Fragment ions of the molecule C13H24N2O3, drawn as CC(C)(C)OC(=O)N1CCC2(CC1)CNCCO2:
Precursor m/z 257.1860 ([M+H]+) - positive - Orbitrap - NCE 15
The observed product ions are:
| M/Z | Abund | Annotation |
| ---: | ---: | ---: |
| 257.186 | 14 | C13H25N2O3+ |
| 201.123 | 100 | C9H17N2O3+ |
| 157.134 | 41 | C8H17N2O+ |
| 140.107 | 4 | C8H14NO+ |
| 96.081 | 11 | C6H10N+ |
| 57.070 | 3 | C4H9+ |
